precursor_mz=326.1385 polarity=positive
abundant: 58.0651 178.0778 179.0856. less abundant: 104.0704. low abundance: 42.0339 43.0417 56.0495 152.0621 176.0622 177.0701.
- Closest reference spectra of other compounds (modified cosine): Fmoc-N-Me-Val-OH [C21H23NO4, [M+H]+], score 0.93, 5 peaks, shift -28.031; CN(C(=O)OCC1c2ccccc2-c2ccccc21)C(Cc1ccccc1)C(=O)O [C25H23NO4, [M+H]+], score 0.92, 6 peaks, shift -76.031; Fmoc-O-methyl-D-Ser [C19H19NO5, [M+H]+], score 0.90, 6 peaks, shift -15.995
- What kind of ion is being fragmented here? [M+H]+
- Candidate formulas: C19H19NO4 (-0.6 ppm), C11H23N3O6S (+1.4 ppm), C11H21ClFN5O3 (-1.5 ppm), C13H20N5O3P (+2.6 ppm); 25 CHNOPSFCl formulas within 5 ppm
- Based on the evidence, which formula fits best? C19H19NO4
- Major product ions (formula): 179.0856 C14H11+, 178.0778 C14H10+, 152.0621 C12H8+, 104.0704 C4H10NO2+, 58.0651 C3H8N+
- Assigned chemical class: Benzenoids / Fluorenes
- Functional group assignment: carboxylic acid, carbamate, benzene ring
- Elucidated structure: CC(C(=O)O)N(C)C(=O)OCC1c2ccccc2-c2ccccc21
- What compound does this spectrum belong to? Fmoc-N-Me-Ala-OH
- Instrument: Orbitrap ID-X, MSn scans merged into one pseudo-MS2
- Which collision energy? stepped or merged NCE 15/20/40/60
